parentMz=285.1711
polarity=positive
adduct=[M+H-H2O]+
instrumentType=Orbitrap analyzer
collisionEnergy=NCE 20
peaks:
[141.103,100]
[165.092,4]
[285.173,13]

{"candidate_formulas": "C16H22N4O2 (+0.4 ppm), C16H30OS2 (+1.9 ppm), C13H26ClF3N2 (+2.4 ppm), C11H23ClN8 (+3.2 ppm), C13H23FN4O3 (-3.4 ppm); 10 CHNOPSFCl formulas within 5 ppm", "formula": "C16H22N4O2", "smiles": "Cc1cccc(OCC2CCCN(Cc3noc(C)n3)C2)n1"}
